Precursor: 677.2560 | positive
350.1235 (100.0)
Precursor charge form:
[2M+Na]+
Write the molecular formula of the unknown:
C16H17N5O3
Instrument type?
Bruker timsTOF Pro 2
Energy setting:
40 eV
CCS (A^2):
267.5
